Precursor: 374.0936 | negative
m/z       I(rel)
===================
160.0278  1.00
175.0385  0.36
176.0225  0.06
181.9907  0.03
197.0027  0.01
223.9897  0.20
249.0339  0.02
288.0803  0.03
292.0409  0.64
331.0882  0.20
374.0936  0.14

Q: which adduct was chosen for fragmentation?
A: [M-H]-
Q: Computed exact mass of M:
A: 375.1001
Q: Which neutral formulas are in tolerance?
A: C21H17ClF3N (+1.9 ppm), C16H17N5O4S (+2.0 ppm), C10H19F2N5O6S (-4.1 ppm); 123 CHNOPSFCl formulas within 10 ppm
Q: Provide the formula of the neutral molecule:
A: C16H17N5O4S
Q: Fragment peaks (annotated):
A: 292.0409 C12H10N3O4S-
Q: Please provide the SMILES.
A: Cn1ccnc1C(NS(=O)(=O)c1ccc2[nH]c(=O)[nH]c(=O)c2c1)C1CC1
Q: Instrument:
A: Bruker timsTOF Pro 2
Q: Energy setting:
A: 40 eV
Q: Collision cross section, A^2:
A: 179.8
